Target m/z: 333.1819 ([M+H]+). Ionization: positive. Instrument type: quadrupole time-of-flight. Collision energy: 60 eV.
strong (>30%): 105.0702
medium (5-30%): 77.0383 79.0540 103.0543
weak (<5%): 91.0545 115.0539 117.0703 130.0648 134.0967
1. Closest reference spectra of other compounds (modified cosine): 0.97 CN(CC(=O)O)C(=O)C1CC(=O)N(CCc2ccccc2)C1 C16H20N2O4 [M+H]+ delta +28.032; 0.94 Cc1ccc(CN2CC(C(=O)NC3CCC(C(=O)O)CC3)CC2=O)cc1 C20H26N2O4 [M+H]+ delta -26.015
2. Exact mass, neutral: 332.1736
3. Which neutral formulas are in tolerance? C16H29O5P (-1.9 ppm), C18H24N2O4 (+3.1 ppm), C16H26F2N2OS (+3.7 ppm), C13H22F2N6O2 (-7.8 ppm), C23H24O2 (-9.1 ppm); 36 CHNOPSFCl formulas within 10 ppm
4. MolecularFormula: C18H24N2O4
5. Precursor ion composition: C18H25N2O4+
6. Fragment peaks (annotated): 105.0702 C8H9+, 103.0543 C8H7+, 79.0540 C6H7+, 77.0383 C6H5+
7. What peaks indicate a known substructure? 77.0383 = phenyl
8. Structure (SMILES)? CCOC(=O)C(C)NC(=O)C1CC(=O)N(CCc2ccccc2)C1
